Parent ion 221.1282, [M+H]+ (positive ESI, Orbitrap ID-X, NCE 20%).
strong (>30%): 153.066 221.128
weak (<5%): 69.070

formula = C12H16N2O2
groups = carboxylic acid; pyridine
smiles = CN(c1cc(C(=O)O)ccn1)C1CCCC1
